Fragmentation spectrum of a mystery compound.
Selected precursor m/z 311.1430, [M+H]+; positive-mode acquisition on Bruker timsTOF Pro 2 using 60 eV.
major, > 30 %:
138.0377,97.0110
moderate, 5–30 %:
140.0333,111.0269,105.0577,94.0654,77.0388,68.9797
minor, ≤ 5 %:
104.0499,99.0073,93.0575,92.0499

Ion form [M+H]+; neutral M computed as 311.1430 - 1.0073 = 310.1357.
37 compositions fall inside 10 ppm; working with C15H22N2O3S (+2.0 ppm; RDBE 6).
Formulas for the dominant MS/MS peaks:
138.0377 C7H8NS+, loss of C8H15NO3
105.0577 C7H7N+, loss of C8H16NO3S
104.0499 C7H6N+, loss of C8H17NO3S
94.0654 C6H8N+, loss of C9H15NO3S
93.0575 C6H7N+, loss of C9H16NO3S
92.0499 C6H6N+, loss of C9H17NO3S
Matched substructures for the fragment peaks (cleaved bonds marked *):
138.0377 *Cc1nc2c(s1)CCC2
The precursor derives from methyl 2-[({4H,5H,6H-cyclopenta[d][1,3]thiazol-2-yl}methyl)(oxan-4-yl)amino]acetate (C15H22N2O3S), SMILES COC(=O)CN(Cc1nc2c(s1)CCC2)C1CCOCC1.
